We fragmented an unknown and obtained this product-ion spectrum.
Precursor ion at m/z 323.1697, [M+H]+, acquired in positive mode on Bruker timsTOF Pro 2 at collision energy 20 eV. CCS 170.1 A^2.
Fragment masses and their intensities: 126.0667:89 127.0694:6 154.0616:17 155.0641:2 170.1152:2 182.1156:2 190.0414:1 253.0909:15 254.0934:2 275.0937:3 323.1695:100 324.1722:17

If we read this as [M+H]+, the neutral should be 323.1697 - 1.0073 = 322.1624 Da.
10 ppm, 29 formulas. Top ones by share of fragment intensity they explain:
C13H21F3N4O2 +2.4 ppm, 85%
C11H26N6OS2 +4.6 ppm, 81%
C8H22ClF3N8 +5.0 ppm, 81%
best_formula=C13H21F3N4O2 ppm_error=+2.4 rdbe=4
Candidate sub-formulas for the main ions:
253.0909 C8H12F3N4O2+, loss of C5H10
154.0616 C6H8N3O2+, loss of C7H14F3N
126.0667 C5H8N3O+, loss of C8H14F3NO
What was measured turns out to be n1(C)c(C)nn(CC(=O)N(CC(C)(C)C)CC(F)(F)F)c1=O, i.e. C13H21F3N4O2.
